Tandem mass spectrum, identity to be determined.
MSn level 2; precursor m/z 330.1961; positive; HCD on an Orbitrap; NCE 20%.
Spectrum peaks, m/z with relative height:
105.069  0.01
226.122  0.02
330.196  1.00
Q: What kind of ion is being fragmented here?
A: [M+H]+
Q: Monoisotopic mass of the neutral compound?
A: 329.1892
Q: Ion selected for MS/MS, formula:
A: C22H24N3+
Q: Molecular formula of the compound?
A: C22H23N3
Q: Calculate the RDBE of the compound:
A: 13
Q: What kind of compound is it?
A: Benzenoids / Benzene and substituted derivatives
Q: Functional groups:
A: aniline nitrogen, benzene ring
Q: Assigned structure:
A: CC1=CC(=C(c2ccc(N)c(C)c2)c2ccc(N)c(C)c2)C=CC1=N
Q: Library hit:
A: new fuchsin free base
